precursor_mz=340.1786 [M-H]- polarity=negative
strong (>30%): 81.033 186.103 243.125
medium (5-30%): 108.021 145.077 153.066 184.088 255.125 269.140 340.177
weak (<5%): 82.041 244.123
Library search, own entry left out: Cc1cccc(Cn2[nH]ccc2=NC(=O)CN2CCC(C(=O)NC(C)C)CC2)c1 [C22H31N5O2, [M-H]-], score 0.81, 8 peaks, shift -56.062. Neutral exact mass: 341.1852. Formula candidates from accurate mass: C15H32FNO2S2 (+0.1 ppm), C18H23N5O2 (+2.1 ppm), C14H31NO6S (-3.9 ppm), C15H27N5O2S (-7.8 ppm); 33 CHNOPSFCl formulas within 10 ppm. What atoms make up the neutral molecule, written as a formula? C18H23N5O2. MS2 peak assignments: 269.140 C15H17N4O-; 255.125 C14H15N4O-; 243.125 C13H15N4O-; 186.103 C11H12N3-; 184.088 C11H10N3-; 153.066 C7H9N2O2-; 108.021 C4H2N3O-; 81.033 C5H5O-. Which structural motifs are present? amide; tertiary amine; benzene ring; pyrrolidine; pyrazole. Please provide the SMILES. N(C(=O)CN1CCC(C(N)=O)C1)=c1cc[nH]n1Cc1cccc(C)c1. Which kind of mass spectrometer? Bruker timsTOF Pro 2. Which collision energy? 40 eV. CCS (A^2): 187.7.
